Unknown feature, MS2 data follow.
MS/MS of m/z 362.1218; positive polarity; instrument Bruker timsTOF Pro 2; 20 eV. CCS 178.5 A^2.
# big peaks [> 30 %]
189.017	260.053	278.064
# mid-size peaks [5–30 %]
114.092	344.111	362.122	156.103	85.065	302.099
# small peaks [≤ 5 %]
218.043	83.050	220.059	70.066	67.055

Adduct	[M+H]+
Neutral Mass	361.1137
Precursor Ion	C16H19F3NO5+
Fragments	344.111 C16H17F3NO4+; 278.064 C11H11F3NO4+; 260.053 C11H9F3NO3+; 189.017 C8H4F3O2+; 114.092 C6H12NO+
Neutral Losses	H2O (water) to 344.111
Formula	C16H18F3NO5
Rdbe	7
Groups	carboxylic acid, amide, benzene ring, trifluoromethyl
Smiles	O=C(O)CCN(C(=O)c1ccc(OC(F)(F)F)cc1)C1CCOCC1
